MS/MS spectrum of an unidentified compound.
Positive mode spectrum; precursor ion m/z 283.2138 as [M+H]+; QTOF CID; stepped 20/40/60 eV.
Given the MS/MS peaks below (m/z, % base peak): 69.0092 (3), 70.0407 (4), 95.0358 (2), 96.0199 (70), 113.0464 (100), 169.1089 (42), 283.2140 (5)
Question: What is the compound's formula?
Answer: C14H26N4O2
Question: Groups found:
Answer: amide; alcohol
Question: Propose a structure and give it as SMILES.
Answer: CC(C)(C)n1cnc(C(=O)NC(C)(C)C(C)(C)CO)n1
